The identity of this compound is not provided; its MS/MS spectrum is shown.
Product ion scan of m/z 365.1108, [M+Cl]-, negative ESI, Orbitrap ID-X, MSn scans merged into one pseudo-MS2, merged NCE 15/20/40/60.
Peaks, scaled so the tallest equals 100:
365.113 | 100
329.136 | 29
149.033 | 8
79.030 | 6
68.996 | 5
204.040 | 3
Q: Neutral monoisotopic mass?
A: 330.1416
Q: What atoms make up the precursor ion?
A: C13H17ClF3N6O-
Q: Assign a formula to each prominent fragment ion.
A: 329.136 C13H16F3N6O-; 149.033 C5H4F3N2-; 79.030 C4H3N2-; 68.996 CF3-
Q: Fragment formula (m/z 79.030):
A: C4H3N2-
Q: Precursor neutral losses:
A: ClH (hydrogen chloride) to 329.136
Q: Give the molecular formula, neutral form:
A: C13H17F3N6O
Q: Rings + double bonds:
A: 7
Q: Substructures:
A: urea, pyrazole, trifluoromethyl
Q: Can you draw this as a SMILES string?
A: CCc1nn(C)cc1NC(=O)NCc1cc(C(F)(F)F)nn1C
